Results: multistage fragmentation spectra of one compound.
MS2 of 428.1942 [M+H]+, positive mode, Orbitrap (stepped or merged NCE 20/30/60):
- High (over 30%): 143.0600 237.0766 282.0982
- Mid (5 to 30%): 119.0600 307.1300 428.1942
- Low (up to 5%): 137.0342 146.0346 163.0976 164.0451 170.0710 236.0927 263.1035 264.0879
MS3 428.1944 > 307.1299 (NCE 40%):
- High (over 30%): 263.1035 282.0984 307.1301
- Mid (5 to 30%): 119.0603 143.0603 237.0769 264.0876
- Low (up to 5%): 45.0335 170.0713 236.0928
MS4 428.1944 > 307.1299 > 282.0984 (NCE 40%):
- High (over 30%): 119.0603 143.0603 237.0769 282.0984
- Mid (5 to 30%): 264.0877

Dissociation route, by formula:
C22H22N9O+ -(C6H7N3)-> C16H15N6O+
FORMULA	C22H21N9O
NAME	N-PHENYL-6-{4-[4-(PYRIMIDIN-2-YL)PIPERAZINE-1-CARBONYL]-1H-IMIDAZOL-1-YL}PYRIMIDIN-4-AMINE
SMILES	N(c1ccccc1)c1cc(-n2cnc(C(=O)N3CCN(c4ncccn4)CC3)c2)ncn1
